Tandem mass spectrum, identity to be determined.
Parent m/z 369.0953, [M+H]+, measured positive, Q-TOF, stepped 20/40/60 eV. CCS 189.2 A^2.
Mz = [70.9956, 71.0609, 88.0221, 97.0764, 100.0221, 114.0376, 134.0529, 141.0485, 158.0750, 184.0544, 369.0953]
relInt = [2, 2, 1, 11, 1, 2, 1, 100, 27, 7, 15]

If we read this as [M+H]+, the neutral should be 369.0953 - 1.0073 = 368.0880 Da.
formula_candidates=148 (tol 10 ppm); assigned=C16H18ClFN4OS; error=+1.7 ppm; rdbe=9
Taking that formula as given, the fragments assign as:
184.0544 C7H10N3OS+, loss of C9H9ClFN
158.0750 C6H12N3S+, loss of C10H7ClFNO
141.0485 C6H9N2S+, loss of C10H10ClFN2O
97.0764 C5H9N2+, loss of C11H10ClFN2OS
Fragmentation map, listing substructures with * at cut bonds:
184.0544 *C(=O)NCc1csc(N(C)C)n1
158.0750 *NCc1csc(N(C)C)n1
141.0485 *Cc1csc(N(C)C)n1
Result: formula C16H18ClFN4OS, SMILES CN(C)c1nc(CNC(=O)NC2CC2c2ccc(Cl)c(F)c2)cs1
